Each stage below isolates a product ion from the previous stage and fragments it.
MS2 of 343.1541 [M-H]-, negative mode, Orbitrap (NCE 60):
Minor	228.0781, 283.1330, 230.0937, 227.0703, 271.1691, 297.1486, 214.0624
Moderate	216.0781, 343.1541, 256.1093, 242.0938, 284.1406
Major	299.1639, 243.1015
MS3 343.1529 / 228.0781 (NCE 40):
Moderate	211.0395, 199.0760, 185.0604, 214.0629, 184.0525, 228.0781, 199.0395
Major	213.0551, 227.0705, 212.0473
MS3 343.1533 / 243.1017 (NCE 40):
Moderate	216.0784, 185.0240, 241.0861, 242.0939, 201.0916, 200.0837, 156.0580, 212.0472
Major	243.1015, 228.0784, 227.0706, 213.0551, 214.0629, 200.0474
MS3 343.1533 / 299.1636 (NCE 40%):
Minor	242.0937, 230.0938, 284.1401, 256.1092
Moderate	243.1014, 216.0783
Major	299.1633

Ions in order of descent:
C20H23O5-, minus C6H11O2 gives C14H12O3-
C20H23O5-, minus C5H8O2 gives C15H15O3-
C20H23O5-, minus CO2 gives C19H23O3-
{"formula": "C20H24O5", "name": "Galdosol", "smiles": "CC(C)c1cc2c(c(O)c1O)C13CCCC(C)(C)C1C(OC3=O)C2=O", "main_genus": "Salvia"}
